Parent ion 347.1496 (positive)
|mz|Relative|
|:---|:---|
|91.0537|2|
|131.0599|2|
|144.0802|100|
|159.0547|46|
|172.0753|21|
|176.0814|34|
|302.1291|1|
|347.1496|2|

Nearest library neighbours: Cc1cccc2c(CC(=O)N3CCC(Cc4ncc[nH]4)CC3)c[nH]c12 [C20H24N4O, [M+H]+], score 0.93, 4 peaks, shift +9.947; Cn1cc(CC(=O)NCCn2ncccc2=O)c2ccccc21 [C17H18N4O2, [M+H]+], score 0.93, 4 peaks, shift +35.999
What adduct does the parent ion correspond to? [M+H]+
Which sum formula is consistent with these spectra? C20H18N4O2
Enter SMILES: Cn1cc(CC(=O)NCc2nccnc2-c2ccco2)c2ccccc21
Instrument: Orbitrap ID-X
Energy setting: 30% (normalized)
